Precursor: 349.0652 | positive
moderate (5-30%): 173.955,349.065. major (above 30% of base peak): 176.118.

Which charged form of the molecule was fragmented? [M+H]+
What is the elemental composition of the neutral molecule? C15H17BrN4O
What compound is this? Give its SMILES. CCc1cnc(N2CCC(Oc3ccncc3Br)C2)nc1
Instrument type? Orbitrap ID-X
Which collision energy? NCE 20%
